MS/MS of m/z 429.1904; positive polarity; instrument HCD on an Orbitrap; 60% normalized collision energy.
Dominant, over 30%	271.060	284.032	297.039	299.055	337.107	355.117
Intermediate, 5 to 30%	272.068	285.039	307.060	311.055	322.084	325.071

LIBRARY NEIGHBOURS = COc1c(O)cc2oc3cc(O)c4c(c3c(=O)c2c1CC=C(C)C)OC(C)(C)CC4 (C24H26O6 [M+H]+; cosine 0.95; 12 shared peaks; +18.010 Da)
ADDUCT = [M+H]+
NEUTRAL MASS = 428.1835
FORMULA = C24H28O7
CLASS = Benzopyrans
NP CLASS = Shikimates and Phenylpropanoids > Xanthones > Plant xanthones
SMILES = COc1c(O)cc2oc3cc(O)c(CCC(C)(C)O)c(O)c3c(=O)c2c1CC=C(C)C
NAME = Cratoxylone
